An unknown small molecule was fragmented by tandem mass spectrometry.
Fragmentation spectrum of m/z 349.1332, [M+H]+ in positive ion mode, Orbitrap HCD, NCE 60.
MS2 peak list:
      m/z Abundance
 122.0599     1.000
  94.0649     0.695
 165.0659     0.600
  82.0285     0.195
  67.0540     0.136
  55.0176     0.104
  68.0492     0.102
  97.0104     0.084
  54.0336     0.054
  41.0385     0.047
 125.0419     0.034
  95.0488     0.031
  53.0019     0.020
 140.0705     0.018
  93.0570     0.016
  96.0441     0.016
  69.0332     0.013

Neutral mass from [M+H]+: 349.1332 - 1.0073 = 348.1259 Da.
My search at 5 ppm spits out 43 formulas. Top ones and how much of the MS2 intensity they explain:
C16H20N4O3S +0.9 ppm, 100%
C13H21FN4O4S -2.4 ppm, 100%
C14H25N2O4PS -3.9 ppm, 100%
Coverage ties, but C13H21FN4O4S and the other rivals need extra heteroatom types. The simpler C16H20N4O3S is right (+0.9 ppm; RDBE 9).
Subformula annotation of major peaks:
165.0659 C8H9N2O2+, loss of C8H12N2OS
97.0104 C5H5S+, loss of C11H16N4O3
82.0285 C4H4NO+, loss of C12H17N3O2S
68.0492 C4H6N+, loss of C12H15N3O3S
55.0176 C3H3O+, loss of C13H18N4O2S
54.0336 C3H4N+, loss of C13H17N3O3S
41.0385 C3H5+, loss of C13H16N4O3S
Structure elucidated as CC(Cc1ccsc1)NC(=O)NCc1cn(C2CC2)c(=O)[nH]c1=O; its formula is C16H20N4O3S.
